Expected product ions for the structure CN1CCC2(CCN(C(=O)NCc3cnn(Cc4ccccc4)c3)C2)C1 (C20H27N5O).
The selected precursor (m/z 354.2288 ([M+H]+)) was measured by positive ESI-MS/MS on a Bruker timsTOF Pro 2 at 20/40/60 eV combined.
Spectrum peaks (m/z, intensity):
91.055:91 96.082:3 124.077:3 124.113:3 159.093:32 167.119:50 171.093:100 182.130:5 196.145:22 354.229:45
CCS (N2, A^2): 174.5
